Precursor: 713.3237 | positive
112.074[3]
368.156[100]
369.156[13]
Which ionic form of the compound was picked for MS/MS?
[2M+Na]+
Which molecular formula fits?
C16H22F3N3O2
Total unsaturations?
6
Output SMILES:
CCC(CO)NC(=O)NC1CCN(c2ccccc2C(F)(F)F)C1
Any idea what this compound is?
3-[(2S)-1-hydroxybutan-2-yl]-1-{1-[2-(trifluoromethyl)phenyl]pyrrolidin-3-yl}urea
Which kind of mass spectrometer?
Bruker timsTOF Pro 2
Collision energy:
60 eV
Collision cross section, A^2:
260.1
